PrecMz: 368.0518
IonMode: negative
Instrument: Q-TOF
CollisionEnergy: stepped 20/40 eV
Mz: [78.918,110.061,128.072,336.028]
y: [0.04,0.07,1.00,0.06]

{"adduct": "[M-H]-", "neutral_mass": "369.0576", "formula": "C16H20BrNO4", "neutral_losses": "CH4O (methanol) to 336.028", "smiles": "COC(=O)CC(NC(=O)C1CCOCC1)c1cccc(Br)c1"}
